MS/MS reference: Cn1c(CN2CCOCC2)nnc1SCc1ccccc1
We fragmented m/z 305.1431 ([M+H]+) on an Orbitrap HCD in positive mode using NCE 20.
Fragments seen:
**Abundant, >30%** 305.143 [C15H21N4OS+], 100.075 [C5H10NO+], 91.054 [C7H7+]
**Less abundant, 5-30%** 218.074 [C11H12N3S+]
